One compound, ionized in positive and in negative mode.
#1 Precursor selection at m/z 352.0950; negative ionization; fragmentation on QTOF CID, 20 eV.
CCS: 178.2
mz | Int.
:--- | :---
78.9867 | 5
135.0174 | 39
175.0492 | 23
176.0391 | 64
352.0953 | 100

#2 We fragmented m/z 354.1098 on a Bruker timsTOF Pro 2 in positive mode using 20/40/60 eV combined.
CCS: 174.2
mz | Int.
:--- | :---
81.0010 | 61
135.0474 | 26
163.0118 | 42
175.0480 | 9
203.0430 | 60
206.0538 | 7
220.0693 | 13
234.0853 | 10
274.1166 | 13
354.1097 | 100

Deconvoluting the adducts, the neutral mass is 353.1023 from 352.0950 as [M-H]-, 353.1025 from 354.1098 as [M+H]+.
- Formula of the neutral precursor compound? C13H18F3N3O3S
- What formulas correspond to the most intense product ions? from the [M+H]+ precursor, 274.1166 C12H15F3N3O+, 203.0430 C8H6F3N2O+, 163.0118 C5H2F3N2O+, 135.0474 C5H11O2S+, 81.0010 CH5O2S+
- Proposed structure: CC(CCS(C)(=O)=O)NC(=O)c1cc(C(F)(F)F)nn1C1CC1
